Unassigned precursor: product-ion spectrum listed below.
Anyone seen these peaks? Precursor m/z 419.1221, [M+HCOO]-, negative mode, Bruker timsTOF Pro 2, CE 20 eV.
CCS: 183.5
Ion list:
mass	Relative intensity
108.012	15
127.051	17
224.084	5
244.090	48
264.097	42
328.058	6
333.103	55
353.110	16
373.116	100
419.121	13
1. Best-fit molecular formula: C12H21F3N4O4S
2. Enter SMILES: CC(=O)NCCNC(=O)N1CC(C(F)(F)F)C(S(=O)(=O)N(C)C)C1
